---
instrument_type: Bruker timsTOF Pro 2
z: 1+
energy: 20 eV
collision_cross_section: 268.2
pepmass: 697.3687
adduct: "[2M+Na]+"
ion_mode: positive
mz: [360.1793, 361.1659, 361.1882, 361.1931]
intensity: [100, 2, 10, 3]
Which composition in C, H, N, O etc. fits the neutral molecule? C19H23N5O.
